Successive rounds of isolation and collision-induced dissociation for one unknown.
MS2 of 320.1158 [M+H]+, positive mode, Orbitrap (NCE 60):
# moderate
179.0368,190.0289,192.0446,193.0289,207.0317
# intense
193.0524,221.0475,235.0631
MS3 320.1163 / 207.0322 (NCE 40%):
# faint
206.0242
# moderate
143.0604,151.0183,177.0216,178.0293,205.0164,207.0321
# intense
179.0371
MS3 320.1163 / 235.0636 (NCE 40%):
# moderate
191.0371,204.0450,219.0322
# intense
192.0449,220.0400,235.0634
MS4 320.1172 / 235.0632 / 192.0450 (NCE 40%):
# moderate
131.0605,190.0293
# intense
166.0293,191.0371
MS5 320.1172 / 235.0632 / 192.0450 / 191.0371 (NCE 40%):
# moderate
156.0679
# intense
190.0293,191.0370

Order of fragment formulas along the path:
C16H19ClN3O2+, minus C6H11NO gives C10H8ClN2O+
C16H19ClN3O2+, minus C4H7NO gives C12H12ClN2O+, minus C2H3O gives C10H9ClN2+, minus H gives C10H8ClN2+
So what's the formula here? C16H18ClN3O2
Enter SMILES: COc1ccc2ncc(Cl)c(N(C)CC(=O)NC3CC3)c2c1
